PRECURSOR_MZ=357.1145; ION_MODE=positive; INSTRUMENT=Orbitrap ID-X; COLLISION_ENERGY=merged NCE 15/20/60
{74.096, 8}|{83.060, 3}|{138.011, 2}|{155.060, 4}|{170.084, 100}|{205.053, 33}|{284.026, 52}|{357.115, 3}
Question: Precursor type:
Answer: [M+H]+
Question: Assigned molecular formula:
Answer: C15H21ClN4O2S
Question: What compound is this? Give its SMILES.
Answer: CCN(CC)S(=O)(=O)NC(c1ccc(Cl)cc1)c1nccn1C
